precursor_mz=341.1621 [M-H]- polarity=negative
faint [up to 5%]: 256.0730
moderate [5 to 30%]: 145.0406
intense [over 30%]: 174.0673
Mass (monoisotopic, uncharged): 342.1692. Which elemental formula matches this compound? C18H22N4O3. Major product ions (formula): 174.0673 C9H8N3O-; 145.0406 C8H5N2O-. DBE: 10. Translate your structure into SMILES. CC(C)CN1CC(C(=O)NCc2nc3ccccc3c(=O)[nH]2)CC1=O. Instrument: Bruker timsTOF Pro 2. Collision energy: 40 eV. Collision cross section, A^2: 188.0.
